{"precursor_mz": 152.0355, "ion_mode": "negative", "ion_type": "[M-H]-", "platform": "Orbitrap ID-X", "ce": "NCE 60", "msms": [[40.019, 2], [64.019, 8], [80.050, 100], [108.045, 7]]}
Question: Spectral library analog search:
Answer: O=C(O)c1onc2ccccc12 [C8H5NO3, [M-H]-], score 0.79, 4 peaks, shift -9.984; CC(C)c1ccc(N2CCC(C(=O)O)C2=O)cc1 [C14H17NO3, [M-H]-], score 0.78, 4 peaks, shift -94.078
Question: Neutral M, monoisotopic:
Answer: 153.0426
Question: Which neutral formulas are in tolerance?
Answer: C7H7NO3 (+1.2 ppm), C5H9F2NS (+2.6 ppm)
Question: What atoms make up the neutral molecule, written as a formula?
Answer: C7H7NO3
Question: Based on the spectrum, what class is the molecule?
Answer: Pyridines and derivatives
Question: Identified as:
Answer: 2-Hydroxy-6-methylisonicotinic acid
Question: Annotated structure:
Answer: Cc1cc(C(=O)O)cc(=O)[nH]1
